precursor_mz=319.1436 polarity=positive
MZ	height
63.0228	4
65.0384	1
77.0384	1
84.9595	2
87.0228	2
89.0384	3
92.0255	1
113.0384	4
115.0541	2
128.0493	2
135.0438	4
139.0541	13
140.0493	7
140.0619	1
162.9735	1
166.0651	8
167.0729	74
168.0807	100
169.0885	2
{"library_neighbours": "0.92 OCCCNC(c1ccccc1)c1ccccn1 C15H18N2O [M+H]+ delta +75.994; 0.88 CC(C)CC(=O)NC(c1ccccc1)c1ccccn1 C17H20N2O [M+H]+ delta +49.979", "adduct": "[M+H]+", "candidate_formulas": "C17H22ClF3 (+0.3 ppm), C20H18N2O2 (-1.6 ppm), C13H23F4O2P (-2.7 ppm), C9H23FN4O5S (-3.1 ppm), C9H20F2N4O6 (+3.9 ppm); 21 CHNOPSFCl formulas within 5 ppm", "formula": "C20H18N2O2", "fragments": "168.0807 C12H10N+; 167.0729 C12H9N+; 166.0651 C12H8N+; 135.0438 C8H7O2+; 89.0384 C7H5+; 63.0228 C5H3+", "diagnostic_ions": "135.0438 = methylenedioxybenzyl or methoxybenzoyl", "groups": "amide, methoxy, aniline nitrogen, benzene ring", "smiles": "COc1ccc(C(=O)NN(c2ccccc2)c2ccccc2)cc1", "instrument": "Orbitrap ID-X, MSn scans merged into one pseudo-MS2", "collision_energy": "merged NCE 15/20/30/40/60"}
